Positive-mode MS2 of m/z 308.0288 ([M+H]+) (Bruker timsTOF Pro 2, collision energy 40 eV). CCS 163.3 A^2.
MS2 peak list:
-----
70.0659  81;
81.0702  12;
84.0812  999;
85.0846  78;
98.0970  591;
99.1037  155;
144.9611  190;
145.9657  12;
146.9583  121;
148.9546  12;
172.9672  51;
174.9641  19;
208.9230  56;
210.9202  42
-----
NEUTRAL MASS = 307.0201
PRECURSOR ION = C12H16Cl2NO2S+
FRAGMENTS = 208.9230 C6H3Cl2O2S+, 144.9611 C6H3Cl2+, 98.0970 C6H12N+, 84.0812 C5H10N+, 70.0659 C4H8N+
DIAGNOSTIC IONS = 84.0812 = tetrahydropyridinium (piperidine type)
FORMULA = C12H15Cl2NO2S
RDBE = 5
GROUPS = sulfonamide, benzene ring, piperidine, aryl chloride
SMILES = CC1CCCN(S(=O)(=O)c2ccc(Cl)c(Cl)c2)C1
